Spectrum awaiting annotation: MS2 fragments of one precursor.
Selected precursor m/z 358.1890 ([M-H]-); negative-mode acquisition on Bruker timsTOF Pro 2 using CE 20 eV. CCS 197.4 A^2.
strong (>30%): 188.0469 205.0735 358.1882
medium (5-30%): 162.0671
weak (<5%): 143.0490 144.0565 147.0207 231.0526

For [M-H]- the neutral molecule weighs 358.1890 + 1.0073 = 359.1963.
40 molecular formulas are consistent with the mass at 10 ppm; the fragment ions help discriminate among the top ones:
C18H25N5O3 +1.5 ppm, 100%
C16H27F2N5S +2.1 ppm, 95%
C13H26ClN9O +3.9 ppm, 98%
C16H24F3N5O +8.3 ppm, 98%
C13H23F2N9O -8.6 ppm, 97%
Fragments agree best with C18H25N5O3, which has 9 rings plus double bonds and a +1.5 ppm error.
Assigned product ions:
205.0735 C9H9N4O2-, loss of C9H15NO
188.0469 C9H6N3O2-, loss of C9H18N2O
162.0671 C8H8N3O-, loss of C10H16N2O2
Matched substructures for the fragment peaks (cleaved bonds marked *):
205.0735 *NC(=O)Cn1nc(C)c(C)c(C#N)c1=O
188.0469 *C(=O)Cn1nc(C)c(C)c(C#N)c1=O
162.0671 *Cn1nc(C)c(C)c(C#N)c1=O
The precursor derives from 1-[2-(5-cyano-3,4-dimethyl-6-oxo-1,6-dihydropyridazin-1-yl)acetyl]-3-(2,3-dimethylcyclohexyl)urea (C18H25N5O3), SMILES c1(C)c(C)nn(CC(=O)NC(=O)NC2CCCC(C)C2C)c(=O)c1C#N.
